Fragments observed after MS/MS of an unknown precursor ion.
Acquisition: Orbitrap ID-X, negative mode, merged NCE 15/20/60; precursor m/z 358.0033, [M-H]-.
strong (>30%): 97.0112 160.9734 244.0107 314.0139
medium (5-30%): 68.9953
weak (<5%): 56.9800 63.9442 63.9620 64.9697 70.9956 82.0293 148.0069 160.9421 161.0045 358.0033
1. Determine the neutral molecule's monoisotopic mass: 359.0109
2. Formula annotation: C11H12F3NO5S2
3. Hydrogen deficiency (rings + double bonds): 5
4. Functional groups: carboxylic acid, alcohol, sulfonamide, pyrrolidine, thiophene, trifluoromethyl
5. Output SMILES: Cc1csc(C(=O)O)c1S(=O)(=O)N1CCC(O)(C(F)(F)F)C1
